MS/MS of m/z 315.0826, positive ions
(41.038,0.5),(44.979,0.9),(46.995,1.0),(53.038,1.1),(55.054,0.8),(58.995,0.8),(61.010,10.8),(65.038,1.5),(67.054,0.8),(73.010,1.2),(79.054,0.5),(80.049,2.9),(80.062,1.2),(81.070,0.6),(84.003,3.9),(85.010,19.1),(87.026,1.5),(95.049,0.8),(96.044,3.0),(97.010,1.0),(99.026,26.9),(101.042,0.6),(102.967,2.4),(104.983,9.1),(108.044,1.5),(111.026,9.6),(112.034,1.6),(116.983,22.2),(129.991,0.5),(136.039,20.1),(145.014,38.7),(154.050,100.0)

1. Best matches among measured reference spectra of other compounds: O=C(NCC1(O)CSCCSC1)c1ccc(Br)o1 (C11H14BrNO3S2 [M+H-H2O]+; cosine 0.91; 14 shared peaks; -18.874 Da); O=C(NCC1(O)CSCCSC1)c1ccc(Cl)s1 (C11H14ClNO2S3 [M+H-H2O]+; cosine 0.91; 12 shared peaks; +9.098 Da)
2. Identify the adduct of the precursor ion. [M+H]+
3. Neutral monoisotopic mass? 314.0759
4. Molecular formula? C13H18N2O3S2
5. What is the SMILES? Cn1cccc(C(=O)NCC2(O)CSCCSC2)c1=O
6. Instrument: Orbitrap ID-X
7. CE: 60% (normalized)
